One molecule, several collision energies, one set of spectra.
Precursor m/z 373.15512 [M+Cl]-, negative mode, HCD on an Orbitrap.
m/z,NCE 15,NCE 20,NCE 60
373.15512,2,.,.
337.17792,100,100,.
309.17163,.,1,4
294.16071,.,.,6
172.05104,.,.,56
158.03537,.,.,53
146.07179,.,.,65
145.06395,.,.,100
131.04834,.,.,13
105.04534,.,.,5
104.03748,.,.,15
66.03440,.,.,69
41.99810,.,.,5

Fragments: 337.17792 C18H21N6O-, 104.03748 C6H4N2-, 66.03440 C4H4N-
Formula: C18H22N6O
Smiles: Cc1nnnn1-c1cccc(NC(=O)C(CC(C)C)n2cccc2)c1
